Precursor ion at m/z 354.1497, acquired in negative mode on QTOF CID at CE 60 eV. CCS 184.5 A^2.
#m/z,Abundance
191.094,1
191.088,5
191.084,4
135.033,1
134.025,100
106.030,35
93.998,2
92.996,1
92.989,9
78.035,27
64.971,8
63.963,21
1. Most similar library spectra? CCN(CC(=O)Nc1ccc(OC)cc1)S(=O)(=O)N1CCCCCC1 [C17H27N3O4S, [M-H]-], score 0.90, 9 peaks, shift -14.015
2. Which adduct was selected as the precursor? [M-H]-
3. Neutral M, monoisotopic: 355.1566
4. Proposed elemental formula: C16H25N3O4S
5. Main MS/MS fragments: 191.084 C10H11N2O2-; 134.025 C7H4NO2-; 106.030 C6H4NO-; 92.989 CH3NO2S-; 78.035 C5H4N-; 64.971 HO2S-; 63.963 O2S-
6. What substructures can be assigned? amide; methoxy; sulfonamide; benzene ring
7. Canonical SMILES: COc1ccc(NC(=O)CN(C)S(=O)(=O)N2CCCCCC2)cc1
8. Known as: 2-[(azepane-1-sulfonyl)(methyl)amino]-N-(4-methoxyphenyl)acetamide
